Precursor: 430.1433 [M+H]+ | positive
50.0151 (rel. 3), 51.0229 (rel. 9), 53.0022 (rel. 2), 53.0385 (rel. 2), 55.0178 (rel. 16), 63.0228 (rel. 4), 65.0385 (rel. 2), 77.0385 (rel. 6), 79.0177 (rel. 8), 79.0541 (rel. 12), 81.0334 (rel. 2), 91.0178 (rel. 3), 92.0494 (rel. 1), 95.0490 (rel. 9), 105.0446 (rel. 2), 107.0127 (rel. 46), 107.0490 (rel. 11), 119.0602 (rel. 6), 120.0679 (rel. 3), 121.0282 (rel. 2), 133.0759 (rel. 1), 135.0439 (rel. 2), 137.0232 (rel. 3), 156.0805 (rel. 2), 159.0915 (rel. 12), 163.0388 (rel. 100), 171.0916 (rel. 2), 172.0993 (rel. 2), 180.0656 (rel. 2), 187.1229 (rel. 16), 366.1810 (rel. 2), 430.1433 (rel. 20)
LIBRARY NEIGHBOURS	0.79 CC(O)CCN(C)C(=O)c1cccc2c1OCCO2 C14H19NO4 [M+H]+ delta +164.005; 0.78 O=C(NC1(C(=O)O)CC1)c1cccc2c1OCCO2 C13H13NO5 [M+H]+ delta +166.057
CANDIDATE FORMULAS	C11H27ClF3N7OS2 (+0.3 ppm), C21H23N3O5S (+0.4 ppm), C27H21F2NS (-0.6 ppm), C16H29ClF5NS2 (+2.4 ppm), C22H19N7OS (-2.7 ppm); 100 CHNOPSFCl formulas within 5 ppm
FORMULA	C21H23N3O5S
FRAGMENTS	187.1229 C12H15N2+, 163.0388 C9H7O3+, 159.0915 C10H11N2+, 107.0490 C7H7O+, 107.0127 C6H3O2+, 79.0541 C6H7+, 55.0178 C3H3O+, 51.0229 C4H3+
SMILES	CN1c2ccccc2N(C2CCN(C(=O)c3cccc4c3OCCO4)CC2)S1(=O)=O
INSTRUMENT	Orbitrap ID-X, MSn scans merged into one pseudo-MS2
COLLISION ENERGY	NCE 20/30/40/60 merged
